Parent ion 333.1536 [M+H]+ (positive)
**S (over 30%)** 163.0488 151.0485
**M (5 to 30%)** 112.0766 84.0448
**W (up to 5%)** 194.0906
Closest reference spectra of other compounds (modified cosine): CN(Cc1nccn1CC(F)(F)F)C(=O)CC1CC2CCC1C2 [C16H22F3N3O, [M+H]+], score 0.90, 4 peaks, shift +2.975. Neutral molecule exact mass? 332.1460. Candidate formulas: C14H19F3N4O2 (+0.9 ppm), C12H24N6OS2 (+3.1 ppm), C12H24F3N2O3P (-4.0 ppm), C11H20N6O6 (+5.7 ppm), C10H15F3N10 (+9.0 ppm); 53 CHNOPSFCl formulas within 10 ppm. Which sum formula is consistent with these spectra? C14H19F3N4O2. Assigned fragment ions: 194.0906 C7H11F3N3+; 163.0488 C6H6F3N2+; 151.0485 C5H6F3N2+; 112.0766 C6H10NO+; 84.0448 C4H6NO+. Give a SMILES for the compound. CCN1CC(C(=O)N(C)Cc2nccn2CC(F)(F)F)CC1=O. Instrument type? Bruker timsTOF Pro 2. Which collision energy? 40 eV. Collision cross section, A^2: 166.7.
